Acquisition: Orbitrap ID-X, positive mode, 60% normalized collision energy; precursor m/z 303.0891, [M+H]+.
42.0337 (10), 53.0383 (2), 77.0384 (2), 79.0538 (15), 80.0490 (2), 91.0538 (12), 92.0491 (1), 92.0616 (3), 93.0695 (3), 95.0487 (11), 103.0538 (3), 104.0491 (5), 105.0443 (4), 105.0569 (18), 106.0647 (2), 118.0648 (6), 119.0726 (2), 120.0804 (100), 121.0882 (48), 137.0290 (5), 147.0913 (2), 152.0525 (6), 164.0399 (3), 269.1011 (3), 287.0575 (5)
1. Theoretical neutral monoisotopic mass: 302.0813
2. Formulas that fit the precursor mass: C15H15N2O3P (-0.7 ppm), C8H19ClN4O4S (+0.9 ppm), C11H20F2O3S2 (-1.2 ppm), C10H16F2O8 (+1.7 ppm), C12H13F3N4S (+1.7 ppm); 24 CHNOPSFCl formulas within 5 ppm
3. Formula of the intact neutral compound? C12H13F3N4S
4. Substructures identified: aniline nitrogen, benzene ring, trifluoromethyl
5. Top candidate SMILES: CN(C)c1cccc(-n2c(C(F)(F)F)nn(C)c2=S)c1
